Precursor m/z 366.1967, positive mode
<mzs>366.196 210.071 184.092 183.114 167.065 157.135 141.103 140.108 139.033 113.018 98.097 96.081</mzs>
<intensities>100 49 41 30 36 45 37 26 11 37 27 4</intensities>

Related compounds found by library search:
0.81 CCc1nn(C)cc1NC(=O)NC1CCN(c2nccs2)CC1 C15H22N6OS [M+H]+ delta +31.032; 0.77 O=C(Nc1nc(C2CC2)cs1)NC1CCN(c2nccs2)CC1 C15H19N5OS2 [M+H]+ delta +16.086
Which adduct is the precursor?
[M+H]+
What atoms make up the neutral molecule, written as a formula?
C17H27N5O2S
Which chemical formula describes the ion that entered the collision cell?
C17H28N5O2S+
Which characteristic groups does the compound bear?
amide; urea; piperidine; thiazole
Give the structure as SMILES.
CC(=O)N1CCCC(CNC(=O)NC2CCN(c3nccs3)CC2)C1
Instrument:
Bruker timsTOF Pro 2
Which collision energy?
20/40/60 eV combined
Collision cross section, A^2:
178.1
